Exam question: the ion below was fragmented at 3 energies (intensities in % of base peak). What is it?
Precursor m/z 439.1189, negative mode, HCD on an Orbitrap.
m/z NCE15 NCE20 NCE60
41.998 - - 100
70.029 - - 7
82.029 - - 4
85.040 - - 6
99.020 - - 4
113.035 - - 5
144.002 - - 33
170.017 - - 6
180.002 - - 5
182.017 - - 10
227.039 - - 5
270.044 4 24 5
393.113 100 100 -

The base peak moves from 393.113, C18H19ClFN4O3-, at the lowest energy to 41.998, CNO-, at the highest.
Q: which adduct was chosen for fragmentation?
[M+HCOO]-
What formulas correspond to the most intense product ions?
393.113 C18H19ClFN4O3-; 270.044 C14H9ClN3O-; 144.002 C6H4ClFN-; 41.998 CNO-
Empirical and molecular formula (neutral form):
C18H20ClFN4O3
Which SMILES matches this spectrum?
O=C(NC1CC(=O)N(C2CC2)C1)NC1CCN(c2ccc(F)c(Cl)c2)C1=O
